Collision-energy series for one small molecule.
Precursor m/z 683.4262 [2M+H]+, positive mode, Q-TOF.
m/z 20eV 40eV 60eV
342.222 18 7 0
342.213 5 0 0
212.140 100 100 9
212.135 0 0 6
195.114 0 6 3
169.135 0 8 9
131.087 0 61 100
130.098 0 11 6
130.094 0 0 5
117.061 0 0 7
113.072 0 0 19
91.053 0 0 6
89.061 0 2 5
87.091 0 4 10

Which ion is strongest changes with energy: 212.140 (C10H18N3O2+) at the low end, 131.087 (C10H11+) at the high end.
1. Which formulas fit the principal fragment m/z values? 212.140 C10H18N3O2+; 131.087 C10H11+; 130.098 C5H12N3O+; 113.072 C5H9N2O+
2. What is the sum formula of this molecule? C20H27N3O2
3. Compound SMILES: CC1Cc2ccccc2C1NC(=O)N1CCN(C(=O)C2CCC2)CC1
4. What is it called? 4-cyclobutanecarbonyl-N-(2-methyl-2,3-dihydro-1H-inden-1-yl)piperazine-1-carboxamide
